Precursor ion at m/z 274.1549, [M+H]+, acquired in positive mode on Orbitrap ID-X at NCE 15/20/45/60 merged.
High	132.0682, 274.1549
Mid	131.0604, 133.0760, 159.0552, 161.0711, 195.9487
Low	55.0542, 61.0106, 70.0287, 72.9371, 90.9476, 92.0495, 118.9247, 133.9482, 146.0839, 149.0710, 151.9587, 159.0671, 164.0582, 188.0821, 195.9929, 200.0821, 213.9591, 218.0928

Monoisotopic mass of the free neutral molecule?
273.1477
Based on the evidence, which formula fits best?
C15H19N3O2
Double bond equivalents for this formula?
8
Annotated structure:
CCC1COCCN1C(=O)c1ccc2c(c1)ncn2C
